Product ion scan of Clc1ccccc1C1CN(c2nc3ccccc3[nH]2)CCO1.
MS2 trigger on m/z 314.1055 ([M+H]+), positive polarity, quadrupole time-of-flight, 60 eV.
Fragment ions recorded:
strong: 92.050 118.053 119.061 133.064 234.103
medium: 116.051 125.016 160.087 206.084 207.092 233.095
CCS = 172.4
